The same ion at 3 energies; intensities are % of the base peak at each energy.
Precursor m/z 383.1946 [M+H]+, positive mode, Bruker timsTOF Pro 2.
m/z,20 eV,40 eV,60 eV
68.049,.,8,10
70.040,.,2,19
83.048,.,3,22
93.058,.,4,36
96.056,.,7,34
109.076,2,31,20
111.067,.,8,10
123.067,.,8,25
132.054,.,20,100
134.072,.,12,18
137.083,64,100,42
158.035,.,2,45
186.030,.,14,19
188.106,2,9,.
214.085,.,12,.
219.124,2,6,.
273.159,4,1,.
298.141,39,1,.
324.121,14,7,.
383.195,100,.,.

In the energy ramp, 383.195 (C18H23N8O2+) starts as the base peak and 132.054 (C7H6N3+) ends as it.
Predicted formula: C18H22N8O2. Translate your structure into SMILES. CC(C)NC(=O)Nc1ccc(-c2noc(C3Cn4cnnc4CN3C)n2)cc1.
